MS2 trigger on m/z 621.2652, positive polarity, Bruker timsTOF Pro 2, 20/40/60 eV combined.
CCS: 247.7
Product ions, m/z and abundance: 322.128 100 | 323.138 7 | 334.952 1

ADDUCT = [2M+Na]+
FORMULA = C15H17N5O2
FRAGMENTS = 322.128 C15H17N5NaO2+
